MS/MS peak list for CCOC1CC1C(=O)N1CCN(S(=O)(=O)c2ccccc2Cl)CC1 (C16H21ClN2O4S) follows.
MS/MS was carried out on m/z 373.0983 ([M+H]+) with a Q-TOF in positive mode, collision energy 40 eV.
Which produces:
MAJOR, > 30 %	85.0292 [C4H5O2+]
MODERATE, 5–30 %	123.0923 [C7H11N2+], 261.0465 [C10H14ClN2O2S+], 152.0951 [C8H12N2O+], 85.0771 [C4H9N2+], 110.0605 [C6H8NO+], 327.0570 [C14H16ClN2O3S+], 98.0604 [C5H8NO+]
